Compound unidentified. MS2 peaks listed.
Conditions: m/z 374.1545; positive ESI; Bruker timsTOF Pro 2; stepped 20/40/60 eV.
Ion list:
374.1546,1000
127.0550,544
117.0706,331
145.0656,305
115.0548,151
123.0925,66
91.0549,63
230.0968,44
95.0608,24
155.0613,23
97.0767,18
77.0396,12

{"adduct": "[M+H]+", "precursor_ion": "C19H24N3O3S+", "fragments": "145.0656 C10H9O+; 127.0550 C10H7+; 123.0925 C7H11N2+; 117.0706 C9H9+; 115.0548 C9H7+; 91.0549 C7H7+", "diagnostic_ions": "91.0549 = benzyl/tropylium", "formula": "C19H23N3O3S", "groups": "amide; benzene ring; pyrazole", "smiles": "CCn1cc(C2CS(=O)(=O)CCN2C(=O)C2CC2c2ccccc2)cn1"}
